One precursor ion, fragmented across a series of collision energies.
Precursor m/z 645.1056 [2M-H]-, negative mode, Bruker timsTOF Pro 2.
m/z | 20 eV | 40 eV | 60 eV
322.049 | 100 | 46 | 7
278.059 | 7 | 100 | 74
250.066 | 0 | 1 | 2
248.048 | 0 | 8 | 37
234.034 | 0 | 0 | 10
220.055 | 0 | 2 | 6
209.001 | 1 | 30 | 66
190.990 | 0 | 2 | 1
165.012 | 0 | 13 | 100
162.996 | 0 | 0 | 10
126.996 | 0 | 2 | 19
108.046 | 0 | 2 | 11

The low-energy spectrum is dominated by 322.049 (C15H13ClNO5-), the high-energy spectrum by 165.012 (C9H6ClO-).
Question: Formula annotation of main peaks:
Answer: 322.049 C15H13ClNO5-, 278.059 C14H13ClNO3-, 248.048 C13H11ClNO2-, 165.012 C9H6ClO-, 162.996 C9H4ClO-, 126.996 C6H4ClO-, 108.046 C6H6NO-
Question: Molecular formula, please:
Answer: C15H14ClNO5
Question: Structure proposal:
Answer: O=C(O)C1COCCN1C(=O)C1=Cc2cc(Cl)ccc2OC1
